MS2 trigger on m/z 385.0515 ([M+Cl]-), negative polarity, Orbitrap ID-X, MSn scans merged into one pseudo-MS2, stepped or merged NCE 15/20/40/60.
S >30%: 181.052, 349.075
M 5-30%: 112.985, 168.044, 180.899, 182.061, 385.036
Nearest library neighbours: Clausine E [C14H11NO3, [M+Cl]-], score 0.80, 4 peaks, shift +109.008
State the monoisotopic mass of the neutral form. 350.0822
Formulas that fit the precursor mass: C20H15ClN2O2 (-0.3 ppm), C10H21ClF2N4OS2 (+2.2 ppm), C16H13F3N4S (+2.3 ppm); 57 CHNOPSFCl formulas within 5 ppm
Molecular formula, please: C20H15ClN2O2
What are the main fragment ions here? 349.075 C20H14ClN2O2-, 182.061 C12H8NO-
Which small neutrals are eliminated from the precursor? ClH (hydrogen chloride) to 349.075
Unsaturation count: 14
Which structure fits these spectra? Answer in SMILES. Cc1cc(Cl)ccc1NC(=O)CN1C(=O)c2cccc3cccc1c23
